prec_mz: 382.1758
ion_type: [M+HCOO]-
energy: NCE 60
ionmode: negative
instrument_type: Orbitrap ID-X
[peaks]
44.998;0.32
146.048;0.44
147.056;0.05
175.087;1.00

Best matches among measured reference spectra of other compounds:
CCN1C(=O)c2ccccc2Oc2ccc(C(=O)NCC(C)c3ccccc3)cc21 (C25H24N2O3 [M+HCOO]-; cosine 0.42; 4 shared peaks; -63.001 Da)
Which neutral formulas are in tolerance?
C13H20FN9O (+0.3 ppm), C12H27N5O4S (-2.3 ppm), C18H22F3N3 (+3.0 ppm), C10H21F2N9O2 (-3.1 ppm), C20H23N3O2 (-4.2 ppm); 16 CHNOPSFCl formulas within 5 ppm
Give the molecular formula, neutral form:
C20H23N3O2
What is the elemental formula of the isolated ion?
C21H24N3O4-
Q: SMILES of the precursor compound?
O=C1Cc2cc(NC(=O)NCCCc3ccccc3)ccc2N1CC
